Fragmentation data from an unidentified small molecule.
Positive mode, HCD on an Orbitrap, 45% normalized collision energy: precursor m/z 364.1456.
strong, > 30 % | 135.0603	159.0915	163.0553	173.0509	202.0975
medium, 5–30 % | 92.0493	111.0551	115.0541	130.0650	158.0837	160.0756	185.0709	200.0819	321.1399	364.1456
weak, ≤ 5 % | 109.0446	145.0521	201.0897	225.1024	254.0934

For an [M+H]+ ion, the uncharged species has mass 364.1456 - 1.0073 = 363.1383 Da.
Mass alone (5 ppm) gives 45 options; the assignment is C21H18FN3O2, error +0.1 ppm, RDBE 14.
Fragment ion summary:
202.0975 C11H12N3O+, loss of C10H7FO
200.0819 C11H10N3O+, loss of C10H9FO
185.0709 C11H9N2O+, loss of C10H10FNO
163.0553 C10H8FO+, loss of C11H11N3O
159.0915 C10H11N2+, loss of C11H8FNO2
135.0603 C9H8F+, loss of C12H11N3O2
115.0541 C9H7+, loss of C12H12FN3O2
111.0551 C5H7N2O+, loss of C16H12FNO
92.0493 C6H6N+, loss of C15H13FN2O2
Assign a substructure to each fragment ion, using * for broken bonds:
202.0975 *Nc1ccc(Oc2nccc(C)n2)cc1
200.0819 *Nc1ccc(Oc2nccc(C)n2)cc1
185.0709 *c1ccc(Oc2nccc(C)n2)cc1
163.0553 *C(=O)C1CC1c1ccc(F)cc1
Best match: Cc1ccnc(Oc2ccc(NC(=O)C3CC3c3ccc(F)cc3)cc2)n1 [C21H18FN3O2]
